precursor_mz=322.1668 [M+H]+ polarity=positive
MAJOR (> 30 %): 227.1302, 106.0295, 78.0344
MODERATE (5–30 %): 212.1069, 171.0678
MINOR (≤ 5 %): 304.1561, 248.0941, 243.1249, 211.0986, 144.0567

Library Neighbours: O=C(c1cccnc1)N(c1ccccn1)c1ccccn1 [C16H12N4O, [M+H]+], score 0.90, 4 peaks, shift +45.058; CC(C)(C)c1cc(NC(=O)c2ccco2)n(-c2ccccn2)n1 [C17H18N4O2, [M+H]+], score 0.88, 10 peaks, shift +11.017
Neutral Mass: 321.1590
Formula: C18H19N5O
Smiles: CC(C)(C)c1cc(NC(=O)c2cccnc2)n(-c2ccccn2)n1
Name: N-[3-tert-butyl-1-(pyridin-2-yl)-1H-pyrazol-5-yl]pyridine-3-carboxamide
Instrument: Bruker timsTOF Pro 2
Collision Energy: 40 eV
Ccs: 181.9
